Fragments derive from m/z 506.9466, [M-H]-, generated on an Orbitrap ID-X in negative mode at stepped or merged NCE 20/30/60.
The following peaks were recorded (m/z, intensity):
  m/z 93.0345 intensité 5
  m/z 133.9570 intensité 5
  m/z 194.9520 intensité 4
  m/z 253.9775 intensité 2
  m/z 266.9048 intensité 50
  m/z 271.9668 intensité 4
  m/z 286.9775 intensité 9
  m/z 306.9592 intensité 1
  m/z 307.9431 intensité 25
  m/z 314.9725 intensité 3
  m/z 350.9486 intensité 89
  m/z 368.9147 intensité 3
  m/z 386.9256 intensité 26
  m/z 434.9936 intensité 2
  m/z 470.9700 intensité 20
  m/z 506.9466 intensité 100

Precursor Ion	C22H11Cl4N2O4-
Formula	C22H12Cl4N2O4
Rdbe	16
Groups	ketone, phenol, benzene ring, aryl chloride
Smiles	O=C(c1ccccc1O)c1[nH]c(Cl)c(Cl)c1-n1c(C(=O)c2ccccc2O)cc(Cl)c1Cl
Name	Marinopyrrole A
